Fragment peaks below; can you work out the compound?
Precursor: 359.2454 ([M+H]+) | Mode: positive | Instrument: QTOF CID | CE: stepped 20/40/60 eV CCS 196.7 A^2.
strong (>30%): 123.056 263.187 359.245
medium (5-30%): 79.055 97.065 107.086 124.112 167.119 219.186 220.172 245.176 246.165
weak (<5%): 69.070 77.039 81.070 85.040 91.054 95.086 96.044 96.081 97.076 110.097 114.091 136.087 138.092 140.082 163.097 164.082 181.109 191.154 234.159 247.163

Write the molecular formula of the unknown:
C20H30N4O2
Library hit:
N-{[6-(2-ethylcyclopropanecarbonyl)-6-azaspiro[3.4]octan-7-yl]methyl}-1,4-dimethyl-1H-pyrazole-5-carboxamide
Which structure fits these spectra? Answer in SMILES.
CCC1CC1C(=O)N1CC2(CCC2)CC1CNC(=O)c1c(C)cnn1C
